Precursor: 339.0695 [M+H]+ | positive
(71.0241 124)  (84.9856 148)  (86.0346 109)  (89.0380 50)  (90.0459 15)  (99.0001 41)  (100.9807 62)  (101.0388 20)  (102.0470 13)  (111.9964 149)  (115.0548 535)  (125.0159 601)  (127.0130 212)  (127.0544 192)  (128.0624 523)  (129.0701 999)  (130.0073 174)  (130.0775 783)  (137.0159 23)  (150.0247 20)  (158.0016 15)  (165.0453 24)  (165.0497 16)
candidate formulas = C12H6N10O3 (-0.6 ppm), C21H16Cl2 (-2.0 ppm), C9H18ClF2N2O5P (+3.6 ppm), C14H15ClN4O2S (+5.3 ppm), C18H17Cl2FO (-5.4 ppm); 116 CHNOPSFCl formulas within 10 ppm
formula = C14H15ClN4O2S
diagnostic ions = 125.0159 = chlorobenzyl
groups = amide; thioether; benzene ring; aryl chloride
smiles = O=C(CSc1n[nH]c(=O)[nH]1)NC1CC(c2cccc(Cl)c2)C1
instrument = Bruker timsTOF Pro 2
collision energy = 60 eV
ccs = 190.7
